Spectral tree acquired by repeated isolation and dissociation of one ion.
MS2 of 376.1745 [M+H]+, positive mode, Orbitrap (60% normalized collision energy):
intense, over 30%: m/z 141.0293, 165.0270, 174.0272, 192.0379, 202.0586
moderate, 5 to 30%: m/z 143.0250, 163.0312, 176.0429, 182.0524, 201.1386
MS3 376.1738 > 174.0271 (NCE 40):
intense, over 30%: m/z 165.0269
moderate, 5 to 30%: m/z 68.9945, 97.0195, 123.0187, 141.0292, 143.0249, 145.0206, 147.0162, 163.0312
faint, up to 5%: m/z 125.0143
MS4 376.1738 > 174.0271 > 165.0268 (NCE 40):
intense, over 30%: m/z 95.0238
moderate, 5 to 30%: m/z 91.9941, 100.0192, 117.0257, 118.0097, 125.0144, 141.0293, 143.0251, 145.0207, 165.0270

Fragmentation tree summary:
C19H21F3N5+ -(C13H18N2)-> C6H3F3N3+
Q: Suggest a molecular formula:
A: C19H20F3N5
Q: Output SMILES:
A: CC(C)(C)c1nc2ccccc2n1C1CN(c2nccc(C(F)(F)F)n2)C1
